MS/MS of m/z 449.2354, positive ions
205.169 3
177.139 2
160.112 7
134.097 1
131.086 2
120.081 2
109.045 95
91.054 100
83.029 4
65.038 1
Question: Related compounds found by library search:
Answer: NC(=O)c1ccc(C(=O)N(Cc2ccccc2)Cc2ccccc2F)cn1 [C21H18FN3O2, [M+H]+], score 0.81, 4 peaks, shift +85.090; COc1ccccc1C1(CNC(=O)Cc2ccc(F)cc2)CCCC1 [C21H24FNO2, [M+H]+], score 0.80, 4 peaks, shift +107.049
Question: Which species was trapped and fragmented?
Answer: [M+H]+
Question: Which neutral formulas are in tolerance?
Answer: C26H29FN4O2 (+1.5 ppm), C29H36S2 (+5.1 ppm), C16H39Cl2N6O2P (+7.2 ppm), C15H33N10O2PS (+7.8 ppm), C19H38ClFO8 (+9.4 ppm); 144 CHNOPSFCl formulas within 10 ppm
Question: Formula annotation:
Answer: C26H29FN4O2
Question: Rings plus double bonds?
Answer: 14
Question: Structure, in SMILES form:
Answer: CCN(C(=O)Nc1cccn(Cc2ccc(F)cc2)c1=O)C1CCN(Cc2ccccc2)C1
Question: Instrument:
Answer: Bruker timsTOF Pro 2
Question: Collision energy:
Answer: 60 eV
Question: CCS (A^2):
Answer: 215.9
